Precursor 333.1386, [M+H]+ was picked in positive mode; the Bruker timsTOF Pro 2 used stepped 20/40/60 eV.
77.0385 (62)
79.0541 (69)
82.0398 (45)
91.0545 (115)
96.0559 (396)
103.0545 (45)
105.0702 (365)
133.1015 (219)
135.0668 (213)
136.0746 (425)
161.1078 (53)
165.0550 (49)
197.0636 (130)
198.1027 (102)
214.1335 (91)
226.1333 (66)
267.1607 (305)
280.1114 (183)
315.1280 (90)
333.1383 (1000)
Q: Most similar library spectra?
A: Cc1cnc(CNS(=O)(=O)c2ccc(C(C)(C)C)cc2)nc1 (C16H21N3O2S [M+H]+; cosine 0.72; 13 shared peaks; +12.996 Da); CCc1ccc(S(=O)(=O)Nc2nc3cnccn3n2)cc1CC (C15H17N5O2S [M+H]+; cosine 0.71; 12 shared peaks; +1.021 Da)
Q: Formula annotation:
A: C16H20N4O2S
Q: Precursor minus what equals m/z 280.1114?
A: C3H3N
Q: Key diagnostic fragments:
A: 91.0545 = benzyl/tropylium; 77.0385 = phenyl
Q: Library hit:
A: N-[1-(2-cyanoethyl)-1H-pyrazol-3-yl]-3,4-diethylbenzene-1-sulfonamide
Q: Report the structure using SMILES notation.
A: CCc1ccc(S(=O)(=O)Nc2ccn(CCC#N)n2)cc1CC
